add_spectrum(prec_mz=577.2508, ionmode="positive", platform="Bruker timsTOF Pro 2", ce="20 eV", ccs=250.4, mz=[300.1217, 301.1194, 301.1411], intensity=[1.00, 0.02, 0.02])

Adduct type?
[2M+Na]+
Q: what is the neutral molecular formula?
C15H19NO4
